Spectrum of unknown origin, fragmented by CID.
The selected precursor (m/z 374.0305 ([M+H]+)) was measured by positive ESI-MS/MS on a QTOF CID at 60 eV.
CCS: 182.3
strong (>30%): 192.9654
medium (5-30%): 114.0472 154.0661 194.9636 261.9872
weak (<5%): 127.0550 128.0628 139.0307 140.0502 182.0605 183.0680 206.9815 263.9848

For [M+H]+ the neutral molecule weighs 374.0305 - 1.0073 = 373.0232.
Elemental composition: C17H13BrFN3O, +1.7 ppm, RDBE 12.
Reading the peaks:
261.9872 C12H9BrNO+, loss of C5H5FN2
182.0605 C12H8NO+, loss of C5H6BrFN2
Pretty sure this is 5-(2-bromophenyl)-N-(3-fluoropyridin-4-yl)-1-methyl-1H-pyrrole-2-carboxamide, C17H13BrFN3O, SMILES Cn1c(C(=O)Nc2ccncc2F)ccc1-c1ccccc1Br.
